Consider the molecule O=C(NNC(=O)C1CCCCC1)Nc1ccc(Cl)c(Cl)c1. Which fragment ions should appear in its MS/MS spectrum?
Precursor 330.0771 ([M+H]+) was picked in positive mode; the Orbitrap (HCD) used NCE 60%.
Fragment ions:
55.054:818[C4H7+] 57.070:32[C4H9+] 70.065:46[C4H8N+] 81.070:26[C6H9+] 83.085:999[C6H11+] 88.075:44 127.018:37 143.118:398[C7H15N2O+] 161.987:157[C6H6Cl2N+] 169.097:43[C8H13N2O2+]
